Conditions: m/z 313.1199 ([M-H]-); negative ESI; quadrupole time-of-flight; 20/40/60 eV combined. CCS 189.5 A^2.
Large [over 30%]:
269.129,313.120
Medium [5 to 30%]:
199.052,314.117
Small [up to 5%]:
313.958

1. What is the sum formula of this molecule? C17H18N2O4
2. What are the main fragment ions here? 269.129 C16H17N2O2-; 199.052 C11H7N2O2-
3. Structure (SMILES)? COc1ccc2nc(C(=O)N3CCCC(C(=O)O)C3)ccc2c1
